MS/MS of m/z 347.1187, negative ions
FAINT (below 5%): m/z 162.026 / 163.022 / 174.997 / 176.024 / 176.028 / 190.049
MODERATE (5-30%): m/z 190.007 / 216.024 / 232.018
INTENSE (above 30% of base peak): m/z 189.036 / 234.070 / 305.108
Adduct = [M-H]-
Formula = C16H20N4O3S
Smiles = CC(=O)NC(C)C(=O)Nc1ccc2nc(N3CCOCC3)sc2c1
Instrument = Bruker timsTOF Pro 2
Collision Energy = 40 eV
Ccs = 194.1
